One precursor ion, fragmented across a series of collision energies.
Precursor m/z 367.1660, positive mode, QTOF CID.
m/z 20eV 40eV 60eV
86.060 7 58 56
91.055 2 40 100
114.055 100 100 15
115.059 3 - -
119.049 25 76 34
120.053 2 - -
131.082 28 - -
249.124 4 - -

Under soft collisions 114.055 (C5H8NO2+) leads; under hard collisions 91.055 (C7H7+) leads.
{"adduct": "[M+H]+", "fragments": "131.082 C5H11N2O2+; 119.049 C8H7O+; 114.055 C5H8NO2+; 91.055 C7H7+; 86.060 C4H8NO+", "formula": "C21H22N2O4", "smiles": "O=C(CCCC(=O)NC1COc2ccccc21)NC1COc2ccccc21"}
